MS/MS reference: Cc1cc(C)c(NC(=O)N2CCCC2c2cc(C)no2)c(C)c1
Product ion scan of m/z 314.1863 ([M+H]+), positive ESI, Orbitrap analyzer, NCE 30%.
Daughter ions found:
70.065 -> 1000 "C4H8N+" / 82.029 -> 86 "C4H4NO+" / 96.080 -> 88 "C6H10N+" / 108.080 -> 92 "C7H10N+" / 111.080 -> 146 / 112.075 -> 397 "C6H10NO+" / 124.075 -> 425 "C7H10NO+" / 136.076 -> 156 "C8H10NO+" / 153.102 -> 546 "C8H13N2O+" / 179.082 -> 197 "C9H11N2O2+" / 314.187 -> 229 "C18H24N3O2+"
